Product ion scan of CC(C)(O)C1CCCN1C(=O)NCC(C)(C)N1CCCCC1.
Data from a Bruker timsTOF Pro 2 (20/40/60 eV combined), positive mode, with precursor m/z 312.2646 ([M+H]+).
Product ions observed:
84.0809;9 = C5H10N+
86.0965;9 = C5H12N+
95.0858;5 = C7H11+
96.0814;7 = C6H10N+
97.0889;9 = C6H11N+
110.0967;4 = C7H12N+
112.1126;100 = C7H14N+
138.0916;13 = C8H12NO+
183.1497;18 = C10H19N2O+
209.1652;16 = C12H21N2O+
227.1759;24 = C12H23N2O2+
312.2651;95 = C17H34N3O2+
